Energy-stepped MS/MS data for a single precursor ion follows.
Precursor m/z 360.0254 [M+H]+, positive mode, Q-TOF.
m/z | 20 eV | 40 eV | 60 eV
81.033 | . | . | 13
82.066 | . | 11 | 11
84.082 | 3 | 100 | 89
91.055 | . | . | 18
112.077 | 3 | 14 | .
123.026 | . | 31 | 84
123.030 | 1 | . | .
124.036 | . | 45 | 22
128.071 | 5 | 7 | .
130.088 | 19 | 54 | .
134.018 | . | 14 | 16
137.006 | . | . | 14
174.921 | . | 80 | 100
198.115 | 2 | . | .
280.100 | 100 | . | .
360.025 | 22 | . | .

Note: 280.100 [C14H18NO3S+] is the top peak at low CE, replaced by 174.921 [C5H4BrS+] once the energy is high.
Main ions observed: 280.100 C14H18NO3S+, 174.921 C5H4BrS+, 134.018 C8H6S+, 130.088 C6H12NO2+, 124.036 C7H8S+, 123.026 C7H7S+, 112.077 C6H10NO+, 84.082 C5H10N+
Determine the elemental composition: C14H18BrNO3S
Connectivity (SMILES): C(CCc1ccc(Br)s1)C(=O)N1CCC(C)(C(=O)O)C1
